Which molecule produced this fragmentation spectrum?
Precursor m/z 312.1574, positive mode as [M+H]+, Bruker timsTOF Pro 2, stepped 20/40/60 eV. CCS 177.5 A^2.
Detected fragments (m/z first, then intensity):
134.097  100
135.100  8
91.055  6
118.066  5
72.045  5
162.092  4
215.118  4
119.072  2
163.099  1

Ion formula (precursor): C15H18N7O+. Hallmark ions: 91.055 = benzyl/tropylium. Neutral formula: C15H17N7O. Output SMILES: CN(C)C(=O)C(c1ccccc1)n1cc(Cn2cncn2)nn1.
